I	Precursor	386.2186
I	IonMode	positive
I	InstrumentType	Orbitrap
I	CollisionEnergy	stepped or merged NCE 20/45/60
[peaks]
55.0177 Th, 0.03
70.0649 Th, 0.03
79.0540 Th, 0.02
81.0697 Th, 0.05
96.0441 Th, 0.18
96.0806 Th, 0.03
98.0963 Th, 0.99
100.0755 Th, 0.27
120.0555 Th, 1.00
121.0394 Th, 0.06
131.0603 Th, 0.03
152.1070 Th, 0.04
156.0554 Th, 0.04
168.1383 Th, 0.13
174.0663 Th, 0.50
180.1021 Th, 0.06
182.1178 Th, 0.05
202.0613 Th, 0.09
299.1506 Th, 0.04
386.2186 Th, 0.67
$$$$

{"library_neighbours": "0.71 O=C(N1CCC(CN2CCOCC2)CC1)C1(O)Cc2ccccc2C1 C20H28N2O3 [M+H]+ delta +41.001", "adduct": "[M+H]+", "neutral_mass": "385.2114", "candidate_formulas": "C20H27N5O3 (-0.2 ppm), C16H31F3N3O2P (+1.9 ppm), C14H28N9O2P (+2.5 ppm); 25 CHNOPSFCl formulas within 5 ppm", "formula": "C20H27N5O3", "rdbe": "10", "groups": "amide, tertiary amine, pyridine, piperidine, morpholine", "smiles": "O=C(CCc1nc(-c2ccccn2)no1)N1CCC(CN2CCOCC2)CC1"}
